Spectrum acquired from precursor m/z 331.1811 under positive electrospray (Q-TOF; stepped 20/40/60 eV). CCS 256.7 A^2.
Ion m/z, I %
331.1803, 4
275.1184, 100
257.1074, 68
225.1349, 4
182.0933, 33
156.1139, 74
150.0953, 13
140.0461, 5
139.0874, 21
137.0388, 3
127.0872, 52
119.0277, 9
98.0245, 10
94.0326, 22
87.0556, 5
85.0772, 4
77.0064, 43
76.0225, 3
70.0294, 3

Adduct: [M+H]+
Formula: C14H26N4O3S
Precursor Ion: C14H27N4O3S+
Fragments: 275.1184 C10H19N4O3S+; 257.1074 C10H17N4O2S+; 156.1139 C7H14N3O+; 127.0872 C6H11N2O+; 77.0064 C2H5OS+
Smiles: CC(C)c1noc(CCNC(=O)NCCS(=O)C(C)(C)C)n1
